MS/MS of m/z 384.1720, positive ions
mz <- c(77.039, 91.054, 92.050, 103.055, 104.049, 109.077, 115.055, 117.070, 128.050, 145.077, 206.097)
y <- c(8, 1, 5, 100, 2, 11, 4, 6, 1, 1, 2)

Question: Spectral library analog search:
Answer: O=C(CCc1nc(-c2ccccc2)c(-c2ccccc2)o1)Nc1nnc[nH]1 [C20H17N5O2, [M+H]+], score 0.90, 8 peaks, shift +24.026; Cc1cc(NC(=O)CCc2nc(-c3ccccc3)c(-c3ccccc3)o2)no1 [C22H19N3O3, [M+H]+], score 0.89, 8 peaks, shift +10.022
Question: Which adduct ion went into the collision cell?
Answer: [M+H]+
Question: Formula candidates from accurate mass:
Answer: C19H24F3N3S (+1.1 ppm), C17H26F4NO2P (+2.6 ppm), C24H21N3O2 (+3.5 ppm); 84 CHNOPSFCl formulas within 10 ppm
Question: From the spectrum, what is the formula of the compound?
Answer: C24H21N3O2
Question: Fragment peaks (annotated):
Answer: 109.077 C6H9N2+, 92.050 C6H6N+, 77.039 C6H5+
Question: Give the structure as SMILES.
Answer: Cc1ccnc(NC(=O)CCc2nc(-c3ccccc3)c(-c3ccccc3)o2)c1
Question: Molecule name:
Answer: 3-(4,5-diphenyl-1,3-oxazol-2-yl)-N-(4-methylpyridin-2-yl)propanamide
Question: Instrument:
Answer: Bruker timsTOF Pro 2
Question: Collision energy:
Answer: 60 eV
Question: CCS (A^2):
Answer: 195.1
